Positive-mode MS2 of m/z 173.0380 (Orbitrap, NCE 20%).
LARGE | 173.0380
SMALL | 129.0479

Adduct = [M+H]+
Formula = C6H8N2O2S
Smiles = CCc1nc(N)sc1C(=O)O
